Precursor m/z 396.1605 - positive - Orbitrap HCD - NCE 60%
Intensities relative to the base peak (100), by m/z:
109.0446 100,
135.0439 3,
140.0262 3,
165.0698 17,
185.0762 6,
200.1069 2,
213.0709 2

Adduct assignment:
[M+H]+
Molecular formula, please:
C23H22FNO4
What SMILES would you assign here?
c1(OCc2ccccc2F)c(CNCc2ccc(C(=O)O)cc2)cccc1OC
